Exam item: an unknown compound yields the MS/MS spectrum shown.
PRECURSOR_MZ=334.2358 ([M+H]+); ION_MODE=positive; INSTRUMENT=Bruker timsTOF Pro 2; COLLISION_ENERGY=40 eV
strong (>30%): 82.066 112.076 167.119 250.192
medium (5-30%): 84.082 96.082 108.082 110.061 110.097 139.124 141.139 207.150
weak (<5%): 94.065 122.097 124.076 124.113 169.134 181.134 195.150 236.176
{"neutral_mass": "333.2277", "precursor_ion": "C16H28N7O+", "fragments": "250.192 C14H24N3O+; 167.119 C9H15N2O+; 139.124 C8H15N2+; 112.076 C6H10NO+; 110.061 C6H8NO+; 96.082 C6H10N+; 84.082 C5H10N+; 82.066 C5H8N+", "formula": "C16H27N7O", "rdbe": "7", "groups": "amide; tertiary amine; pyrrolidine", "smiles": "CN1CCC(C(=O)N2CCC3(CCN(Cc4nnn(C)n4)C3)C2)C1"}
